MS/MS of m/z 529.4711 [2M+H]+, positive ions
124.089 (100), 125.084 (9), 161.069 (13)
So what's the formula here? C15H28N4
Translate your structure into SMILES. CC(C)C(CNCCc1nnc2n1CCC2)C(C)C
Which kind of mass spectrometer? Bruker timsTOF Pro 2
Energy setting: 60 eV
Collision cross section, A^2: 237.9
